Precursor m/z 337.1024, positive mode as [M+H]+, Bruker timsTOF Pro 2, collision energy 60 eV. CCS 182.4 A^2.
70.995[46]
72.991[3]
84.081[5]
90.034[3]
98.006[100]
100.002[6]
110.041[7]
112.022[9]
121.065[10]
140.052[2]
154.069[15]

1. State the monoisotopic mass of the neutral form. 336.0944
2. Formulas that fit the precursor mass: C10H16F4N2O6 (+2.0 ppm), C16H17FN2O3S (+2.2 ppm), C9H20ClF2N4O3P (+6.4 ppm), C13H18F6OS (-9.3 ppm); 94 CHNOPSFCl formulas within 10 ppm
3. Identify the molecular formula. C16H17FN2O3S
4. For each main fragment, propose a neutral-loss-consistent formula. 154.069 C8H12NS+, 110.041 C6H5FN+, 98.006 C4H4NS+, 90.034 C6H4N+
5. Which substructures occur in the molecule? carboxylic acid, amide, benzene ring, thiazole, aryl fluoride
6. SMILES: CC(C)(C)c1nc(CC(=O)Nc2cc(C(=O)O)ccc2F)cs1
